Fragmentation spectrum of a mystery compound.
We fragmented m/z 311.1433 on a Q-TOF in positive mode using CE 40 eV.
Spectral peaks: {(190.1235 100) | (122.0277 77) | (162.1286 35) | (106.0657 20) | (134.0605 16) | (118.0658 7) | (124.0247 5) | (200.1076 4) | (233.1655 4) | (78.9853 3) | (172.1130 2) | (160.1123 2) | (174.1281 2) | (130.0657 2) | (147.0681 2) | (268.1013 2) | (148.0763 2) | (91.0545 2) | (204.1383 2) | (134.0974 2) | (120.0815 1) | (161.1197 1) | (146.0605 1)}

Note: [M+H]+ assumed; M = 311.1433 - 1.0073 = 310.1360 Da.
Formula: C15H22N2O3S, +2.9 ppm, RDBE 6 (one of 35 candidates at 10 ppm).
MS2 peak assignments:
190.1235 C12H16NO+, loss of C3H7NO2S
162.1286 C11H16N+, loss of C4H7NO3S
134.0605 C8H8NO+, loss of C7H15NO2S
122.0277 C3H8NO2S+, loss of C12H15NO
106.0657 C7H8N+, loss of C8H15NO3S
Fragment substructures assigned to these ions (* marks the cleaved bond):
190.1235 *C(=O)N1CCCCCc2ccccc21
162.1286 *N1CCCCCc2ccccc21
122.0277 *CN(C)S(C)(=O)=O
The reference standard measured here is N-[2-(1,2,3,4,5,6-hexahydro-1-benzazocin-1-yl)-2-oxoethyl]-N-methylmethanesulfonamide, C15H22N2O3S, CN(CC(=O)N1CCCCCc2ccccc21)S(C)(=O)=O.
